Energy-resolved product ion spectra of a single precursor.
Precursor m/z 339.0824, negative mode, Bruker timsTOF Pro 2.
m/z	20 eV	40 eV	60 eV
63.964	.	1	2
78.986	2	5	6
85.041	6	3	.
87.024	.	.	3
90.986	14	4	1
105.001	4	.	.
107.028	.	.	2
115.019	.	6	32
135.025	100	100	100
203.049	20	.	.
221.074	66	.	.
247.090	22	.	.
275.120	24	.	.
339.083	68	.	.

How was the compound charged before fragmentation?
[M-H]-
Elemental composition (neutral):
C15H17FN2O4S
Propose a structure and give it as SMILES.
O=C(NCCN1CCS(=O)(=O)CC1)c1cc2cc(F)ccc2o1
What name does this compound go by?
N-[2-(1,1-dioxo-1lambda6-thiomorpholin-4-yl)ethyl]-5-fluoro-1-benzofuran-2-carboxamide
